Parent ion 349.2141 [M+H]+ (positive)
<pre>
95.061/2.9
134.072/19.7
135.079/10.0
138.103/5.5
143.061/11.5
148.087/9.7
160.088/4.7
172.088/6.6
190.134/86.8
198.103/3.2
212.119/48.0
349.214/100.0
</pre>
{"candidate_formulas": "C17H33FN2S2 (-0.3 ppm), C20H24N6 (+1.7 ppm), C20H29FN2S (+9.4 ppm); 32 CHNOPSFCl formulas within 10 ppm", "formula": "C20H24N6", "smiles": "Cc1ccc2ncnc(N3CCCC3c3nnc4n3CCCCC4)c2c1", "instrument": "Bruker timsTOF Pro 2", "collision_energy": "20/40/60 eV combined", "ccs": "187.6"}
